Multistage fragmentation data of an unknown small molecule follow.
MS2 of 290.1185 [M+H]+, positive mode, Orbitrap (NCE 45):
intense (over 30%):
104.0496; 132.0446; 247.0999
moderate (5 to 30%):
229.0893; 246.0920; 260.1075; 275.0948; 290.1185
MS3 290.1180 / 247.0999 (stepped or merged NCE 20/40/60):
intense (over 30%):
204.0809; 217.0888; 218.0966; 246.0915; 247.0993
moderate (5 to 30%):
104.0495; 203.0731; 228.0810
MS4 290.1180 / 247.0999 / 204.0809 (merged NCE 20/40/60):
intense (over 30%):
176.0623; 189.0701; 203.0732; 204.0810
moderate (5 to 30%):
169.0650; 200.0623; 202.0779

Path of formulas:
C19H16NO2+, minus C2H3O gives C17H13NO+, minus C2H3O gives C15H10N+
Formula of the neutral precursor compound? C19H15NO2
Candidate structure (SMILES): COc1ccc2cc(C(=O)C=Cc3cccnc3)ccc2c1
